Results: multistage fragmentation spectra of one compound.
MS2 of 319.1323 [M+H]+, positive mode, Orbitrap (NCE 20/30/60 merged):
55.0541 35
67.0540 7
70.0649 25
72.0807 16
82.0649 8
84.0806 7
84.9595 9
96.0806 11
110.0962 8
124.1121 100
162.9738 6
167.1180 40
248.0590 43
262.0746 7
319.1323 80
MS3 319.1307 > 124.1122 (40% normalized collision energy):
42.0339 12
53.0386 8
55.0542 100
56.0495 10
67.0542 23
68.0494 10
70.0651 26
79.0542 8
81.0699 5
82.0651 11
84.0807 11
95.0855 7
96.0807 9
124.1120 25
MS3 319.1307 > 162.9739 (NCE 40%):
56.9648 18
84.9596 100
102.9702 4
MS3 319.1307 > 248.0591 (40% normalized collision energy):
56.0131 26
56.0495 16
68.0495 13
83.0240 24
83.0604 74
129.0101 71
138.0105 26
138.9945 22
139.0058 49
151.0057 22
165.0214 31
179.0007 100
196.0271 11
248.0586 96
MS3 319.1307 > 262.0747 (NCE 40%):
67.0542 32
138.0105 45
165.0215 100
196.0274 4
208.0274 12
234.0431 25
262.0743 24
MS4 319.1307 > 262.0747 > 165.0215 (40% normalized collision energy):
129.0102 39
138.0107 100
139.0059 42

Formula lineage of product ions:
C16H20ClN4O+ -(C8H6ClN3O)-> C8H14N+
C16H20ClN4O+ -(C4H9N)-> C12H11ClN3O+
C16H20ClN4O+ -(C3H7N)-> C13H13ClN3O+
FORMULA: C16H19ClN4O
SMILES: N1(C2CC2)CCC(Nc2nnc(-c3cccc(Cl)c3)o2)CC1
NAME: N-[5-(3-chlorophenyl)-1,3,4-oxadiazol-2-yl]-1-cyclopropylpiperidin-4-amine
